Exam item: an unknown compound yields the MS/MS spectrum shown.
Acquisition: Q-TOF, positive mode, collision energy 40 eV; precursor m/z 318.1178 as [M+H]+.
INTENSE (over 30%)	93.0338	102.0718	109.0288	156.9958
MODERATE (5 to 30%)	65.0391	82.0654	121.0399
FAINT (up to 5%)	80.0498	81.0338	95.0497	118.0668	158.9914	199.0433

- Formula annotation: C14H20FNO4S
- Which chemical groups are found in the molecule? alcohol, sulfonamide, benzene ring, pyrrolidine
- What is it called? [(2S,4S)-4-fluoro-1-[4-(propan-2-yloxy)benzenesulfonyl]pyrrolidin-2-yl]methanol
- Structure, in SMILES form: CC(C)Oc1ccc(S(=O)(=O)N2CC(F)CC2CO)cc1
